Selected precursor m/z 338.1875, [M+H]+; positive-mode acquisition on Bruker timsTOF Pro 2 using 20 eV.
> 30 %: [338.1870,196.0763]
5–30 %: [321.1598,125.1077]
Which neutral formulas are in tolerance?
C20H23N3O2 (+3.5 ppm), C10H21F2N9O2 (+4.7 ppm), C25H23N (-8.4 ppm); 28 CHNOPSFCl formulas within 10 ppm
Molecular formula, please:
C20H23N3O2
Sum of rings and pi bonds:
11
SMILES:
Cc1c(C(=O)NC2CCCC(C(N)=O)C2)cccc1-c1ccccn1
